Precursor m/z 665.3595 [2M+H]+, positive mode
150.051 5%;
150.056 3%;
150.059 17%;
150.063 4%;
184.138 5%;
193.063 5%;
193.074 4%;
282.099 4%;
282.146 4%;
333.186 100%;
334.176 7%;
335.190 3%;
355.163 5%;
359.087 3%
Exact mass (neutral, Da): 332.1770
Elemental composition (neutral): C15H28N2O4S
Which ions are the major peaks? 193.063 C6H13N2O3S+; 150.059 C5H12NO2S+; 150.056 C8H8NO2+
Can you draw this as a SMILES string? C1(C(C)(CO)NC(=O)NCC2CCS(=O)(=O)C2)CCCCC1
MS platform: Bruker timsTOF Pro 2
Energy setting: stepped 20/40/60 eV
